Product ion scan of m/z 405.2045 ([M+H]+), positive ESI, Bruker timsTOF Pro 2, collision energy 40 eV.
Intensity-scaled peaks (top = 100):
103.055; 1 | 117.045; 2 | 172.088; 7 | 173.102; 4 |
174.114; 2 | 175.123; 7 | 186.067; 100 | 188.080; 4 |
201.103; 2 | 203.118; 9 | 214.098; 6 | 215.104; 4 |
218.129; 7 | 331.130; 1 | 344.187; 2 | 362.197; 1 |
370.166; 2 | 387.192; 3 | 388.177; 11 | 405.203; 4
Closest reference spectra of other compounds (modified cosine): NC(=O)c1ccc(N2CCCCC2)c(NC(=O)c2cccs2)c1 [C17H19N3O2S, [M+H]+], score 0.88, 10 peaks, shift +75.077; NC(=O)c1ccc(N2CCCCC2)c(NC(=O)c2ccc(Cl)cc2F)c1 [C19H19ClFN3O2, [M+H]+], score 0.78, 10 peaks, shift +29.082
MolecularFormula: C22H24N6O2
Top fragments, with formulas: 388.177 C22H22N5O2+, 218.129 C12H16N3O+, 215.104 C10H11N6+, 214.098 C12H12N3O+, 203.118 C12H15N2O+, 186.067 C10H8N3O+, 175.123 C11H15N2+, 172.088 C10H10N3+
Precursor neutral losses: H3N (ammonia) to 388.177
Best-matching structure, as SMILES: Cc1nn(-c2ccccc2)nc1C(=O)Nc1cc(C(N)=O)ccc1N1CCCCC1
Identity: N-[5-carbamoyl-2-(piperidin-1-yl)phenyl]-5-methyl-2-phenyl-2H-1,2,3-triazole-4-carboxamide
